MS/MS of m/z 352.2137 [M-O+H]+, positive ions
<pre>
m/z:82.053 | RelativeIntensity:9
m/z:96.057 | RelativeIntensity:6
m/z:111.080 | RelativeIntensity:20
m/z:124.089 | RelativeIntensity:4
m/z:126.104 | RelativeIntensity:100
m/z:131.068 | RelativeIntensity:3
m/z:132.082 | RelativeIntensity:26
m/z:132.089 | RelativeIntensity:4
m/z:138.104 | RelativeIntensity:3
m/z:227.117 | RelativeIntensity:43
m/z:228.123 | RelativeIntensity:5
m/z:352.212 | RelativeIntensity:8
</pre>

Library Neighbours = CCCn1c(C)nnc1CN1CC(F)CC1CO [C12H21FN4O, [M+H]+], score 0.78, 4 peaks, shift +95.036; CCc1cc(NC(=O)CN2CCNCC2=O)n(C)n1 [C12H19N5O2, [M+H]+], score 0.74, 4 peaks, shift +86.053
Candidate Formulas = C20H25N5O2 (+1.4 ppm), C15H31FN3O4P (-6.2 ppm), C17H29N5O2S (-7.8 ppm), C13H30N5O5P (+7.8 ppm); 35 CHNOPSFCl formulas within 10 ppm
Formula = C20H25N5O2
Fragments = 227.117 C14H15N2O+, 132.082 C9H10N+, 126.104 C6H12N3+, 111.080 C7H11O+, 82.053 C4H6N2+
Smiles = c1ccccc1N1CCC(N2CCN(c3nc(C)cc(OC)n3)CC2)C1=O
Name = 3-[4-(4-methoxy-6-methylpyrimidin-2-yl)piperazin-1-yl]-1-phenylpyrrolidin-2-one
Instrument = Bruker timsTOF Pro 2
Collision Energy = 20/40/60 eV combined
Ccs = 186.8
